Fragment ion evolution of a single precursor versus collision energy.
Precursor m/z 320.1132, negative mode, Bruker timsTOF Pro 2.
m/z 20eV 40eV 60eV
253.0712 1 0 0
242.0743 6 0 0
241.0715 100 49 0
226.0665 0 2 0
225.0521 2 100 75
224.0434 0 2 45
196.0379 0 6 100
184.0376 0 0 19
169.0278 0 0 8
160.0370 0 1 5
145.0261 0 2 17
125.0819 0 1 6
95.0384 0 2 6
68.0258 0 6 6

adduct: [M-H]-
fragments: 241.0715 C10H8F3N4-, 224.0434 C10H5F3N3-, 184.0376 C9H5F3N-, 145.0261 C7H4F3-
formula: C15H14F3N5
smiles: FC(F)(F)c1cccc(C(NCc2cc[nH]c2)c2nnc[nH]2)c1
